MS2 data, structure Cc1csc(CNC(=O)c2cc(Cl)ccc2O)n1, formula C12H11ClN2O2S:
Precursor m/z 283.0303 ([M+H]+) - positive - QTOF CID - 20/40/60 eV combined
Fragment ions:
(70.995,6) (72.003,13) (72.984,9) (85.011,4) (99.000,25)(C5H4Cl+) (112.022,100)(C5H6NS+) (126.995,14)(C6H4ClO+) (129.048,71)(C5H9N2S+) (154.990,52)(C7H4ClO2+) (283.031,13)(C12H12ClN2O2S+)
CCS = 162.7
